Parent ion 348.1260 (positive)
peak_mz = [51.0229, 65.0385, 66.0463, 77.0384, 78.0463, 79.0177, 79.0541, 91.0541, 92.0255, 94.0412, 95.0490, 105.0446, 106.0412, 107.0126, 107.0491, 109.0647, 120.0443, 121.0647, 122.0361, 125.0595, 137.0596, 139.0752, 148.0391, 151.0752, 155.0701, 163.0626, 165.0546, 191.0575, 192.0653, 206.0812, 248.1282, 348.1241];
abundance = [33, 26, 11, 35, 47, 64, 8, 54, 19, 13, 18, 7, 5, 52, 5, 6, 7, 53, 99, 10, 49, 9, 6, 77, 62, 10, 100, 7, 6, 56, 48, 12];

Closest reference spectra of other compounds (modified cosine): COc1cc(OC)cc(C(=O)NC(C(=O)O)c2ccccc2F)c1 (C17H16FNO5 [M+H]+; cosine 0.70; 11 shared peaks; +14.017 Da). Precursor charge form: [M+H]+. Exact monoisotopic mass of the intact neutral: 347.1191. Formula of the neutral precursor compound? C18H21NO4S. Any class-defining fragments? 77.0384 = phenyl. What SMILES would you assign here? COc1cc(OC)cc(C(=O)N2CCC(Oc3ccsc3)CC2)c1. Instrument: Orbitrap ID-X, MSn scans merged into one pseudo-MS2. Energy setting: stepped or merged NCE 20/30/40/60.
